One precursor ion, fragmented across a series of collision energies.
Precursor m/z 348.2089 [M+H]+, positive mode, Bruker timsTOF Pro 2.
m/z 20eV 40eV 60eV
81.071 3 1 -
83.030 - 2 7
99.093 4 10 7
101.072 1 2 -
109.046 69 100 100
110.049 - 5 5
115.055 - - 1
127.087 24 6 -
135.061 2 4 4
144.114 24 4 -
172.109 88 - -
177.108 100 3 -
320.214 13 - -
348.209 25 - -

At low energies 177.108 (C12H14F+) dominates the spectrum; 109.046 (C7H6F+) does so at high energies.
Q: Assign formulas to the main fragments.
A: 320.214 C18H27FN3O+; 177.108 C12H14F+; 172.109 C7H14N3O2+; 144.114 C6H14N3O+; 127.087 C6H11N2O+; 109.046 C7H6F+
Q: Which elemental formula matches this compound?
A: C19H26FN3O2
Q: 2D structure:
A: N1(C)CCN(CC(=O)NC(c2ccc(F)cc2)C2CCCC2)CC1=O
